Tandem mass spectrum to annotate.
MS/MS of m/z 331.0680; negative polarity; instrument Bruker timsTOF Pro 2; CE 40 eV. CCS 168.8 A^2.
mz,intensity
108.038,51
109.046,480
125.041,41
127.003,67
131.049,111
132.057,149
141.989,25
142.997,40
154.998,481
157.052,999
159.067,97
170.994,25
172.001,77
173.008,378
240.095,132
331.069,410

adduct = [M-H]-
formula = C15H13FN4O2S
smiles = Cc1cc(F)ccc1S(=O)(=O)Nc1cnccc1-n1cccn1
